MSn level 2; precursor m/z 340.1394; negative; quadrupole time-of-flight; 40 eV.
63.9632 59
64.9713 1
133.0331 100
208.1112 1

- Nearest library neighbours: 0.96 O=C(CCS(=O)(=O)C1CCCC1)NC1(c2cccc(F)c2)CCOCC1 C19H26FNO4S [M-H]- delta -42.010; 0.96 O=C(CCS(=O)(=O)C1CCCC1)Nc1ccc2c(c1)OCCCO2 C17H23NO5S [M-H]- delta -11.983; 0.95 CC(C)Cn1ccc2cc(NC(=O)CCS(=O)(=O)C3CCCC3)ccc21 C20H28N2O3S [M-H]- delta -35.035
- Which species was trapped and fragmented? [M-H]-
- Candidate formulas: C17H24FNO3S (+1.7 ppm), C16H23NO7 (-2.3 ppm), C9H21ClFN9O2 (-7.0 ppm), C14H28FNO3S2 (-8.2 ppm), C12H22F3N5OS (-8.9 ppm); 45 CHNOPSFCl formulas within 10 ppm
- Write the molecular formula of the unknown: C17H24FNO3S
- Key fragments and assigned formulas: 133.0331 C5H9O2S-, 63.9632 O2S-
- Which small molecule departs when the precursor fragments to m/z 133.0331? C12H14FNO
- Note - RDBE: 6
- Common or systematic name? 3-(cyclopentanesulfonyl)-N-[2-(3-fluorophenyl)propan-2-yl]propanamide
- Predicted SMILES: CC(C)(NC(=O)CCS(=O)(=O)C1CCCC1)c1cccc(F)c1
